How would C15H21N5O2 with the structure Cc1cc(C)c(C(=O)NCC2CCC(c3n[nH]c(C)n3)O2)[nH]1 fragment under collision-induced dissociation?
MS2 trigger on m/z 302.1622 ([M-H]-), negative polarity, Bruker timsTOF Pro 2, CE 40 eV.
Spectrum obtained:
strong (>30%): 122.072 [C6H8N3-] 181.109 [C8H13N4O-]
medium (5-30%): 82.040 [C3H4N3-] 94.065 [C6H8N-] 121.064 163.099 [C8H11N4-]
weak (<5%): 95.049 96.056 [C4H6N3-] 108.056 [C5H6N3-] 110.035 [C4H4N3O-] 136.087 [C7H10N3-] 137.072 [C7H9N2O-] 163.088 [C9H11N2O-]
